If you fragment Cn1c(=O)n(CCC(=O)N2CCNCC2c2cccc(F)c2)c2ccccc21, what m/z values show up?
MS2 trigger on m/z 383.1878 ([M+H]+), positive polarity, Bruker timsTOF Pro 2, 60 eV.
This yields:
mz,intensity,formula
92.050,8,
98.060,6,C5H8NO+
133.077,30,C8H9N2+
149.071,8,C8H9N2O+
161.071,100,C9H9N2O+
CCS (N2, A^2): 189.9
